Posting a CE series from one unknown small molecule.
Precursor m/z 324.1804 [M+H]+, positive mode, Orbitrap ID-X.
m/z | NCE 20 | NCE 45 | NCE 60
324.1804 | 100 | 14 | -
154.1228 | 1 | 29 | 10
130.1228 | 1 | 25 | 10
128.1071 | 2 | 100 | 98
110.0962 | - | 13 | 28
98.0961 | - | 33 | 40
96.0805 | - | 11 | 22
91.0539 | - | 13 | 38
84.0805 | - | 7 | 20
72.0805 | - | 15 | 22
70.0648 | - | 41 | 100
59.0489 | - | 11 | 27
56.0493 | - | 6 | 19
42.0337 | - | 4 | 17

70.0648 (C4H8N+) becomes the base peak at high energy, while 324.1804 (C17H26NO5+) holds that role at low energy.
formula	C17H25NO5
smiles	COC(=O)c1ccc(OCC(O)CN2CC(C)OC(C)C2)cc1
